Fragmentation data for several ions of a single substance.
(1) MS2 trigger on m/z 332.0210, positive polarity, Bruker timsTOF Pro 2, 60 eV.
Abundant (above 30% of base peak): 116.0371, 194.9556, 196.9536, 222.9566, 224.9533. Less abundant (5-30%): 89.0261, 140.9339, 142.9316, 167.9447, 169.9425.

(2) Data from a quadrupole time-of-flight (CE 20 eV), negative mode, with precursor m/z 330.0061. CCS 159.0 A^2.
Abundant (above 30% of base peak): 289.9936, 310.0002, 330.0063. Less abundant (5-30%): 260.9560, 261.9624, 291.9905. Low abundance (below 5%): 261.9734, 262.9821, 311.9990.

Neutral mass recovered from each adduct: 331.0137 from 332.0210 as [M+H]+, 331.0134 from 330.0061 as [M-H]-.
What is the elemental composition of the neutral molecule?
C12H12BrF2N3O
Major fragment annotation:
from the [M+H]+ precursor, 194.9556 C7H4BrN2+; 116.0371 C7H4N2+
What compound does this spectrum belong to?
6-bromo-N-(2,2-difluoroethyl)-N-ethyl-1H-1,3-benzodiazole-4-carboxamide
Compound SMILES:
[nH]1cnc2c(C(=O)N(CC)CC(F)F)cc(Br)cc12
